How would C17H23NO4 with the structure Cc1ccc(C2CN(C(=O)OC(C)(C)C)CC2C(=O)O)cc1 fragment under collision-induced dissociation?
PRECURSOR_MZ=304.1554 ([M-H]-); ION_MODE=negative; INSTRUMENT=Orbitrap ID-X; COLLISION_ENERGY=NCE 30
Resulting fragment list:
STRONG, above 30% of base peak: m/z 41.9982, 73.0657, 204.1031, 304.1562
MEDIUM, 5-30%: m/z 57.0343, 131.0866
WEAK, below 5%: m/z 186.0926
